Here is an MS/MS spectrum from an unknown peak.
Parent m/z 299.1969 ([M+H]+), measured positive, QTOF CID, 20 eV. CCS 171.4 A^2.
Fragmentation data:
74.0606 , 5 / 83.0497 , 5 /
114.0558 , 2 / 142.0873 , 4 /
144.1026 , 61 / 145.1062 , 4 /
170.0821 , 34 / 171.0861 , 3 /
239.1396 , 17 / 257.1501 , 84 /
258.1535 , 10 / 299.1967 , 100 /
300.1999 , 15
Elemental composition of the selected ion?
C15H27N2O4+
Main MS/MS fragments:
257.1501 C12H21N2O4+; 170.0821 C8H12NO3+; 144.1026 C7H14NO2+
Precursor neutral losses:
C3H6 (propene) to 257.1501
Identify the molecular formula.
C15H26N2O4
Which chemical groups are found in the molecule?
urea, morpholine
Give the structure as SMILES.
CC(C)OC1CC(NC(=O)N2CCOC3(CCOC3)C2)C1
Identified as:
N-[(1s,3s)-3-(propan-2-yloxy)cyclobutyl]-2,6-dioxa-9-azaspiro[4.5]decane-9-carboxamide
